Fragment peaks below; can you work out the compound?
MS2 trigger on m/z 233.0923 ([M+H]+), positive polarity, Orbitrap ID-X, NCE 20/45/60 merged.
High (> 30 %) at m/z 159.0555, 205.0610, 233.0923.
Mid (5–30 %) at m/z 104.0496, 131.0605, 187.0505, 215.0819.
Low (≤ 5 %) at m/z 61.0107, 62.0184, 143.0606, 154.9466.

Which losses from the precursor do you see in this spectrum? H2O (water) to 215.0819; C2H4 (ethylene) to 205.0610; C3H6O2 (C3H6O2 (methyl acetate or propionic acid)) to 159.0555. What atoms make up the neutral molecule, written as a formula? C12H12N2O3. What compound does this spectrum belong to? nalidixic acid. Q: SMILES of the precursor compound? CCn1cc(C(=O)O)c(=O)c2ccc(C)nc21. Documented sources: Phaseolus vulgaris.
